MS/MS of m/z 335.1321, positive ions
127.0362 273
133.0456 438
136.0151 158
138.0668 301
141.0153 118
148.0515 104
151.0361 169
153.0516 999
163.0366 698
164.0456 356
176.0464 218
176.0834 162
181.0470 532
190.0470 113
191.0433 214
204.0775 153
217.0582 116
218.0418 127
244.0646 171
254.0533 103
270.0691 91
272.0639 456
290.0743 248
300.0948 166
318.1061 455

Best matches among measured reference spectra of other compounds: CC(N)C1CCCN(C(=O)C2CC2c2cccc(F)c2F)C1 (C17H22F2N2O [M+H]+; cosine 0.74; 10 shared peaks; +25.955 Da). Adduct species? [M+H]+. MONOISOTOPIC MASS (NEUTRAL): 334.1241. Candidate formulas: C16H16F2N4O2 (+2.1 ppm), C16H25ClFO2P (-4.9 ppm), C14H26Cl2F2O2 (-8.9 ppm); 67 CHNOPSFCl formulas within 10 ppm. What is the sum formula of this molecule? C16H16F2N4O2. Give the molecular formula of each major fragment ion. 318.1061 C16H14F2N3O2+, 290.0743 C14H10F2N3O2+, 272.0639 C14H8F2N3O+, 181.0470 C10H7F2O+, 164.0456 C7H6N3O2+, 163.0366 C10H5F2+, 153.0516 C9H7F2+, 127.0362 C7H5F2+. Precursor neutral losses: H3N (ammonia) to 318.1061. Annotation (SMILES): n1(CC)cc(NC(=O)C2CC2c2ccc(F)cc2F)c(C(N)=O)n1. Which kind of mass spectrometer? Bruker timsTOF Pro 2. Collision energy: 40 eV. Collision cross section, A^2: 179.5.
